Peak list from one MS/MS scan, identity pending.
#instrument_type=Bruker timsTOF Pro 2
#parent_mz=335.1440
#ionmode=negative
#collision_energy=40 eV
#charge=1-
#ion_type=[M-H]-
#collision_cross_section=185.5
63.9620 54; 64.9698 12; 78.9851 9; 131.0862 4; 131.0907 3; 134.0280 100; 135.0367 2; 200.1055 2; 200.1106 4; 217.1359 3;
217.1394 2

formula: C17H24N2O3S
smiles: C1CN(C(=O)NC(C)c2ccc3c(c2)CCCC3)CCS1(=O)=O
